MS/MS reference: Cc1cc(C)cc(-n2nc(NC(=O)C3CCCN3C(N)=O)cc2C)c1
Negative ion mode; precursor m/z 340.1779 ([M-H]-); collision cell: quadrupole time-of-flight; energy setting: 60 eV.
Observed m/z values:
m/z (Th): 95.0492, 111.0194, 120.0807, 138.0665, 139.0494, 145.0760, 185.1063, 200.1189
Abundance: 41, 19, 99, 100, 36, 19, 33, 99
label: -, C4H3N2O2-, -, C6H8N3O-, -, -, -, C12H14N3-
CCS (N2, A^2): 197.4
